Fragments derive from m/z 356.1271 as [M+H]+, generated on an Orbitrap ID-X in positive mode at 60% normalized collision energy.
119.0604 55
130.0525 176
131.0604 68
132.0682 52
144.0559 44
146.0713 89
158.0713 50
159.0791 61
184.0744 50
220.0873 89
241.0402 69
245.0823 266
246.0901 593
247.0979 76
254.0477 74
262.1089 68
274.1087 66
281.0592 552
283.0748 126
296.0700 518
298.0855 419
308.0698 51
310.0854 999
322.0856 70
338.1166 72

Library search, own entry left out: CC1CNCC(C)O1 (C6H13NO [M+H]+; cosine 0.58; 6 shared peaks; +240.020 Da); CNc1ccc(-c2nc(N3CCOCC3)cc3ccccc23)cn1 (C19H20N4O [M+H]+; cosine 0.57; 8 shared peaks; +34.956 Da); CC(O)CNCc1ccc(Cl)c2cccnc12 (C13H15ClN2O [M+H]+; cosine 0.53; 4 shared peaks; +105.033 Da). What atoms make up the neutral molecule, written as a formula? C18H18ClN5O. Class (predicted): Benzene and substituted derivatives / Aniline and substituted anilines. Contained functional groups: alcohol, aniline nitrogen, benzene ring, pyridine, pyrimidine, aryl chloride. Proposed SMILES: OCCCNc1cc(-c2ccnc(Nc3cccc(Cl)c3)n2)ccn1.
